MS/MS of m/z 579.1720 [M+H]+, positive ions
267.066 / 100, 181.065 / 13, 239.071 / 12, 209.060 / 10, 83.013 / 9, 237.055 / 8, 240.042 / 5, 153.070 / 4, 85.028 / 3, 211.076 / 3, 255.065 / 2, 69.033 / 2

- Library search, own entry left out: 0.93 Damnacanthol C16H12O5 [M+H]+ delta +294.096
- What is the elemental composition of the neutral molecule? C27H30O14
- Deduced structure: COc1c(CO)c(OC2OC(COC3OCC(O)C(O)C3O)C(O)C(O)C2O)cc2c1C(=O)c1ccccc1C2=O
- Any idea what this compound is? damnacanthol-3-O-beta-primeveroside
- Best-documented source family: Rubiaceae
- Instrument: Orbitrap ID-X
- Collision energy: NCE 60%
